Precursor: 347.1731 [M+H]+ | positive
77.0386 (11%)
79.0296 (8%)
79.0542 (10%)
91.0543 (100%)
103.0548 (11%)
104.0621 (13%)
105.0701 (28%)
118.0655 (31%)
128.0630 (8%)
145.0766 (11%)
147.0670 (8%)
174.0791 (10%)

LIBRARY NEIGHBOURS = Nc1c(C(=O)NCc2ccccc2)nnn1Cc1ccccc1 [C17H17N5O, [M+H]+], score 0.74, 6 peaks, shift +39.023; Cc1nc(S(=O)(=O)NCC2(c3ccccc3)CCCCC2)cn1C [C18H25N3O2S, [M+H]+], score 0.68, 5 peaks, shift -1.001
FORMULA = C18H18N8
FRAGMENTS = 118.0655 C8H8N+, 105.0701 C8H9+, 104.0621 C8H8+, 103.0548 C8H7+, 91.0543 C7H7+
SMILES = c1ncn(Cc2ccc(CNc3ccc4nnc(C5CC5)n4n3)cc2)n1
NAME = 3-cyclopropyl-N-({4-[(1H-1,2,4-triazol-1-yl)methyl]phenyl}methyl)-[1,2,4]triazolo[4,3-b]pyridazin-6-amine
INSTRUMENT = Bruker timsTOF Pro 2
COLLISION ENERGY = 60 eV
CCS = 182.4
